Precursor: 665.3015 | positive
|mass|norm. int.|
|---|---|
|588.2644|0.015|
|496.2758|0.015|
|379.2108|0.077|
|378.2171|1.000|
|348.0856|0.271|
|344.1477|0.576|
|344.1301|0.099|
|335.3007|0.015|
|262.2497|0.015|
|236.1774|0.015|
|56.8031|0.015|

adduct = [2M+Na]+
formula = C17H23NO5
fragments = 344.1477 C17H23NNaO5+
instrument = Bruker timsTOF Pro 2
collision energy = 20 eV
ccs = 246.7
